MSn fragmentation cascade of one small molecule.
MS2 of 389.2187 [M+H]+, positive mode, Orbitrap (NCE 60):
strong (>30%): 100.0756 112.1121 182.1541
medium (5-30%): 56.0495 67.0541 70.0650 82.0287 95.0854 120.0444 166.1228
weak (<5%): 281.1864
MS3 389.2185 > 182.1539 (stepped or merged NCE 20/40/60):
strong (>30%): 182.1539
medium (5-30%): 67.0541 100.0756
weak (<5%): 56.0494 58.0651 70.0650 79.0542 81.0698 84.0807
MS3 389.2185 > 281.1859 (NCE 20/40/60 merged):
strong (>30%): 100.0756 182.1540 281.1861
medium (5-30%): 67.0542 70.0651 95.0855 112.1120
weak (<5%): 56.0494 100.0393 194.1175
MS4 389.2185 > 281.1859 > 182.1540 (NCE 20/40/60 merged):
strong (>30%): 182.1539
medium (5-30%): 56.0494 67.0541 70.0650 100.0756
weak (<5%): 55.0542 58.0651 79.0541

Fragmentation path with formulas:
C20H29N4O4+ -(C9H9N3O3)-> C11H20NO+
Which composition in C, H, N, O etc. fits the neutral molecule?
C20H28N4O4
In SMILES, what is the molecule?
O=C(CCc1nc(-c2ccco2)no1)N1CCC(CCN2CCOCC2)CC1
Known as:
3-[3-(furan-2-yl)-1,2,4-oxadiazol-5-yl]-1-{4-[2-(morpholin-4-yl)ethyl]piperidin-1-yl}propan-1-one
